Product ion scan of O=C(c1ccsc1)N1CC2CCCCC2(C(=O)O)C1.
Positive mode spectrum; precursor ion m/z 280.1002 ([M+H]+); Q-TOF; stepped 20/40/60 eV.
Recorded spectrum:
[82.996: 12 "C4H3S+" | 110.990: 100 "C5H3OS+" | 124.113: 6 "C8H14N+" | 234.095: 24 "C13H16NOS+" | 280.101: 31 "C14H18NO3S+"]
